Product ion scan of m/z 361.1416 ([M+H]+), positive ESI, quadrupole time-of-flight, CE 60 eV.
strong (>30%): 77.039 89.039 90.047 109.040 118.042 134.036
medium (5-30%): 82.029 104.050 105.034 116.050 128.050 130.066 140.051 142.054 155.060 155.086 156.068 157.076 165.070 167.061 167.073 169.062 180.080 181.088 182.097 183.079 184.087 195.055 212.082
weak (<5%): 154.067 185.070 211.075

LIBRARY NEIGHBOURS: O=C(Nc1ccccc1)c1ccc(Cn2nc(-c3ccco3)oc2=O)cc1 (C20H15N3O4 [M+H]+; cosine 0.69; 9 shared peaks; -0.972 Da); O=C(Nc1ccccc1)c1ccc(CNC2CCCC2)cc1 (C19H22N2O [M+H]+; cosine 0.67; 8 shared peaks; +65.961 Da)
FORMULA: C19H16N6O2
SMILES: Cn1ncc2c(=O)n(Cc3ccc(C(=O)Nc4ccccc4)cc3)nnc21
